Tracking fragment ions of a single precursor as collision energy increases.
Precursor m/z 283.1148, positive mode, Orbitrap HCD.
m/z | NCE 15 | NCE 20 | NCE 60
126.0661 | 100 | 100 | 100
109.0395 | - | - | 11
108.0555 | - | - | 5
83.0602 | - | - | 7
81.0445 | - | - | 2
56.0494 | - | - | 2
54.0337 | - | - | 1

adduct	[M+H]+
fragments	126.0661 C5H8N3O+; 109.0395 C5H5N2O+
formula	C10H14N6O4
smiles	Cc1cn(C2OC(CO)C(N=[N+]=[N-])C2O)c(=O)nc1N
